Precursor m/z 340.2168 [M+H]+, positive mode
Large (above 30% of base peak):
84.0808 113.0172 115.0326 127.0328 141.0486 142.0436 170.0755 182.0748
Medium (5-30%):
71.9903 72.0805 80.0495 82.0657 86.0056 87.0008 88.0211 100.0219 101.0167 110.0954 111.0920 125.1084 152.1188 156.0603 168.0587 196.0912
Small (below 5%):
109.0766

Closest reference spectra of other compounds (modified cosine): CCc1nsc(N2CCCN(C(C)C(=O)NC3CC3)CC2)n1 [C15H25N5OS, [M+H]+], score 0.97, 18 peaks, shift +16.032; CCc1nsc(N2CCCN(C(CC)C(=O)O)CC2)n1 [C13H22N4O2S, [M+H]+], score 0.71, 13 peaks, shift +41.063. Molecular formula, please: C16H29N5OS. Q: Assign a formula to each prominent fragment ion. 182.0748 C8H12N3S+, 170.0755 C7H12N3S+, 142.0436 C5H8N3S+, 141.0486 C6H9N2S+, 127.0328 C5H7N2S+, 115.0326 C4H7N2S+, 113.0172 C4H5N2S+, 84.0808 C5H10N+. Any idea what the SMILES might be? s1nc(CC)nc1N1CCCN(C(C)C(=O)NC(C)(C)C)CC1. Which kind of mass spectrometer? Bruker timsTOF Pro 2. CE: 60 eV. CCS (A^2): 178.0.
